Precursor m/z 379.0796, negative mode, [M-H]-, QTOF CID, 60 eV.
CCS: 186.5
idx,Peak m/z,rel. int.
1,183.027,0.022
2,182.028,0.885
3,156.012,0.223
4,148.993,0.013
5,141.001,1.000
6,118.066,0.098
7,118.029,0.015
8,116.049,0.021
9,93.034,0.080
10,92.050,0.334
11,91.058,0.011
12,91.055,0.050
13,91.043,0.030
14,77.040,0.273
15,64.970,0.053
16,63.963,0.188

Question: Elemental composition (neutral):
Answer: C17H20N2O4S2
Question: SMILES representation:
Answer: O=S(=O)(NC1CCN(S(=O)(=O)c2ccccc2)CC1)c1ccccc1
Question: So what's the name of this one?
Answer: N-[1-(benzenesulfonyl)piperidin-4-yl]benzenesulfonamide
